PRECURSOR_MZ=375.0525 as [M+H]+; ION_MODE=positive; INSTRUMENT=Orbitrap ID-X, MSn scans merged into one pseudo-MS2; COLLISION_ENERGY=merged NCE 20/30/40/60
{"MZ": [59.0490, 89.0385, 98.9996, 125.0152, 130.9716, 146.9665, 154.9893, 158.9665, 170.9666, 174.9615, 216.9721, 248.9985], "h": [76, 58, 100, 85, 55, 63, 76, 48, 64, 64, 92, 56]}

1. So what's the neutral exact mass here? 374.0452
2. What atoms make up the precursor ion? C13H16ClN4O5S+
3. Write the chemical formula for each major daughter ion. 216.9721 C8H6ClO3S+; 174.9615 C6H4ClO2S+; 125.0152 C7H6Cl+; 98.9996 C5H4Cl+; 59.0490 C3H7O+
4. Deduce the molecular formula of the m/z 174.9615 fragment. C6H4ClO2S+
5. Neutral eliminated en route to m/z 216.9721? C5H10N4O2
6. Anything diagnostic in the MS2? 125.0152 = chlorobenzyl
7. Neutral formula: C13H15ClN4O5S
8. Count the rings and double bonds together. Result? 8
9. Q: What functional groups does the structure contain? amide; methoxy; sulfonamide; benzene ring; aryl chloride
10. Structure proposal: COCCOc1ccc(Cl)cc1S(=O)(=O)NC(=O)Cn1cncn1
